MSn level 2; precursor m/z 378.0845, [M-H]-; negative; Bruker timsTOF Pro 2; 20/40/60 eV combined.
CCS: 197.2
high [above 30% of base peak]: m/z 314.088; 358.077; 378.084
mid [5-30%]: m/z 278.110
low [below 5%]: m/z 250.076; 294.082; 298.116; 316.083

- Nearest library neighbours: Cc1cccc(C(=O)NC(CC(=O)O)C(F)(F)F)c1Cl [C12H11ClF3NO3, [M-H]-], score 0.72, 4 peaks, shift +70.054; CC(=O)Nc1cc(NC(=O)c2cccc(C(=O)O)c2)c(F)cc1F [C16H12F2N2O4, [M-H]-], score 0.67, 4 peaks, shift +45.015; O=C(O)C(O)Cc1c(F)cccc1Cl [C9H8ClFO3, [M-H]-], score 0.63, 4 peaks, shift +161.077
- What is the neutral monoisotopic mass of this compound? 379.0911
- Which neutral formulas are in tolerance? C10H14F5N5O5 (+0.7 ppm), C15H17ClF3N3O3 (+1.9 ppm), C15H20ClF2N3O2S (-4.0 ppm), C13H11F2N9O3 (-9.3 ppm); 137 CHNOPSFCl formulas within 10 ppm
- Molecular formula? C15H17ClF3N3O3
- What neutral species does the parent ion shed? FH (hydrogen fluoride) to 358.077
- Detected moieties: carboxylic acid, amide, pyridine, piperidine, trifluoromethyl, aryl chloride
- Elucidated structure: O=C(CC(F)(F)F)NCC1CCCN(c2ncc(C(=O)O)cc2Cl)C1
